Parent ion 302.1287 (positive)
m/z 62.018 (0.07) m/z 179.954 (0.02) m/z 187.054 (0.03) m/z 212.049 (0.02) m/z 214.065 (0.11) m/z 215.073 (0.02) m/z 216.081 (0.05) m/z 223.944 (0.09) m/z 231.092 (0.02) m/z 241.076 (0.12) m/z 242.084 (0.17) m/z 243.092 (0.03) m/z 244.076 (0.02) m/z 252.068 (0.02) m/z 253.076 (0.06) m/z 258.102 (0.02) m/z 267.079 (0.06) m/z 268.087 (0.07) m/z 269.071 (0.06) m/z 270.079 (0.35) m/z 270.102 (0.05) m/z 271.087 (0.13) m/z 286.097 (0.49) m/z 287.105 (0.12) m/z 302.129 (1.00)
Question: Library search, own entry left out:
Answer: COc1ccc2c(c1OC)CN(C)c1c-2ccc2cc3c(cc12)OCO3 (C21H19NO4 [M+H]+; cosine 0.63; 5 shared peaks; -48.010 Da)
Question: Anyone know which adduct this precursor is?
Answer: [M+H]+
Question: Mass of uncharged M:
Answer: 301.1215
Question: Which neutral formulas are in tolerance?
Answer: C19H15N3O (-0.3 ppm), C9H13F2N9O (+1.0 ppm), C8H20FN5O4S (-1.9 ppm), C9H21F2N5S2 (+2.6 ppm), C14H15F4N3 (+4.0 ppm); 18 CHNOPSFCl formulas within 5 ppm
Question: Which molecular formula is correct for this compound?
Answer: C19H15N3O
Question: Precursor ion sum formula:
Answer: C19H16N3O+
Question: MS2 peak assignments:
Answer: 287.105 C18H13N3O+, 286.097 C18H12N3O+, 271.087 C18H11N2O+, 270.079 C18H10N2O+, 269.071 C18H9N2O+, 268.087 C18H10N3+, 242.084 C17H10N2+, 241.076 C17H9N2+
Question: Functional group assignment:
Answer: methoxy; nitrile; benzene ring; pyridine
Question: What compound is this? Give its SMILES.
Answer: COc1nc(N)c(C#N)c(-c2ccccc2)c1-c1ccccc1
Question: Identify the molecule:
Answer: 2-amino-6-methoxy-4,5-diphenylnicotinonitrile
Question: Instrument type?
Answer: Orbitrap ID-X, MSn scans merged into one pseudo-MS2
Question: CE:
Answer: merged NCE 20/40/45/60
